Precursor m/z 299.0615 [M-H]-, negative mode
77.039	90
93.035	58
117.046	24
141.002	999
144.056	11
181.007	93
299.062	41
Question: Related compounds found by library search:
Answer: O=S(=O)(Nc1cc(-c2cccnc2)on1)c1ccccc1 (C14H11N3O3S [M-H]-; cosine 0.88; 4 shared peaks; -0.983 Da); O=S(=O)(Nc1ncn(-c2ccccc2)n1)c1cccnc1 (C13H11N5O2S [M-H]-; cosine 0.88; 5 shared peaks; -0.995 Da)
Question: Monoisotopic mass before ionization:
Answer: 300.0681
Question: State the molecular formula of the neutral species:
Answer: C14H12N4O2S
Question: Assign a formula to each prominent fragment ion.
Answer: 141.002 C6H5O2S-, 77.039 C6H5-
Question: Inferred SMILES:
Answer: O=S(=O)(Nc1ncn(-c2ccccc2)n1)c1ccccc1
Question: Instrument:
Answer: Bruker timsTOF Pro 2
Question: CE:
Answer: 40 eV
Question: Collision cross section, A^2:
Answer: 246.7
